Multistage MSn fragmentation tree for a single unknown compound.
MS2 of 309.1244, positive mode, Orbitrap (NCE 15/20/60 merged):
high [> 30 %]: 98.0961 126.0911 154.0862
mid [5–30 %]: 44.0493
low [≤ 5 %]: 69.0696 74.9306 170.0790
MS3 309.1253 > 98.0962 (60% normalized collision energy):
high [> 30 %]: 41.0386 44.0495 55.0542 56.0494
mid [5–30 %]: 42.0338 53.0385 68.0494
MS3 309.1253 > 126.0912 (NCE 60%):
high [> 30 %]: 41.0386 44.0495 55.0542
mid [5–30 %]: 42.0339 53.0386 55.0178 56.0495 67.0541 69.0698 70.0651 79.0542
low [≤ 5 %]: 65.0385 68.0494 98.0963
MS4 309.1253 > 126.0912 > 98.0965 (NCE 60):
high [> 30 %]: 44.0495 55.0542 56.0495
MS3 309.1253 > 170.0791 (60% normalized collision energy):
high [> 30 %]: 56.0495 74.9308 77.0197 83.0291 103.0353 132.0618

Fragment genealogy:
C15H18FN2O4+ -(C9H6FNO4)-> C6H12N+
C15H18FN2O4+ -(C8H6FNO3)-> C7H12NO+ -(CO)-> C6H12N+
- Precursor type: [M+H]+
- What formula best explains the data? C15H17FN2O4
- Give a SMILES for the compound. O=C(CN1CCCCCC1=O)Nc1ccc(F)c(C(=O)O)c1
